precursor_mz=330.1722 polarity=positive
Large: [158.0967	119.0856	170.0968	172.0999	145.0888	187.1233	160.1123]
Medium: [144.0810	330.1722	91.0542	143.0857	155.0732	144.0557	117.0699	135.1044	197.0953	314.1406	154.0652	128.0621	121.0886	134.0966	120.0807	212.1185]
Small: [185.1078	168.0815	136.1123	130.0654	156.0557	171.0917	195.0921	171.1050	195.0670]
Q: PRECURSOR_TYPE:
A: [M+H]+
Q: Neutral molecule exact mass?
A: 329.1640
Q: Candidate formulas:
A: C13H25F2NO6 (-0.2 ppm), C20H19N5 (+2.7 ppm), C13H29Cl2N3O2 (+3.8 ppm), C12H23N7O2S (+4.6 ppm); 18 CHNOPSFCl formulas within 5 ppm
Q: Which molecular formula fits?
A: C20H19N5
Q: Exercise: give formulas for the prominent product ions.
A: 314.1406 C19H16N5+, 197.0953 C12H11N3+, 135.1044 C9H13N+, 134.0966 C9H12N+, 121.0886 C8H11N+, 120.0807 C8H10N+, 119.0856 C9H11+, 117.0699 C9H9+
Q: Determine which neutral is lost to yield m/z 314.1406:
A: CH4
Q: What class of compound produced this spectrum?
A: Benzenoids > Benzene and substituted derivatives > Benzonitriles
Q: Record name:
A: Dapivirine
Q: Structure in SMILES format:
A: c1(Nc2ccnc(Nc3ccc(C#N)cc3)n2)c(C)cc(C)cc1C
Q: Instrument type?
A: Orbitrap ID-X
Q: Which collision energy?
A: 60% (normalized)
